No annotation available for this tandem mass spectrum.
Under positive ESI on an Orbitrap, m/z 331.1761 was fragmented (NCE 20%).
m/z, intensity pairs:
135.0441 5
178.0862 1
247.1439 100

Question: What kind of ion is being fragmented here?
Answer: [M+H]+
Question: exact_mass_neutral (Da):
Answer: 330.1692
Question: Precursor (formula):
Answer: C17H23N4O3+
Question: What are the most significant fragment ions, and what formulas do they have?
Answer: 247.1439 C14H19N2O2+; 135.0441 C8H7O2+
Question: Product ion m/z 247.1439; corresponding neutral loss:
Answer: C3H4N2O
Question: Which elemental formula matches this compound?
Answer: C17H22N4O3
Question: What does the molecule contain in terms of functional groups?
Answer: amide; methoxy; tertiary amine; benzene ring; piperazine
Question: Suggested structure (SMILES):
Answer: COc1cccc(C(=O)N2CCN(C(C)c3nc(C)no3)CC2)c1
